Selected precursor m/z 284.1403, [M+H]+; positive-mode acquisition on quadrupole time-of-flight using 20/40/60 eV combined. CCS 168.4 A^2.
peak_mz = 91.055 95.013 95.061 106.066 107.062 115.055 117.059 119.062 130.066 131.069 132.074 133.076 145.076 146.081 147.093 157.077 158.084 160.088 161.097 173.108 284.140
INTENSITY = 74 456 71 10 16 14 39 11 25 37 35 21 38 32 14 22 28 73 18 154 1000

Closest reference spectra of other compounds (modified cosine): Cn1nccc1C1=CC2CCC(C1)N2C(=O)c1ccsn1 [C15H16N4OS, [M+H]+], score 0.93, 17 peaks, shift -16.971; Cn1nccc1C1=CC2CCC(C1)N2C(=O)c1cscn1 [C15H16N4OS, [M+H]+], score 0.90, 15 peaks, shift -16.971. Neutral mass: 283.1321. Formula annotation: C16H17N3O2. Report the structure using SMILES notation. O=C(c1ccco1)N1C2C=C(c3ccnn3C)CC1CC2.
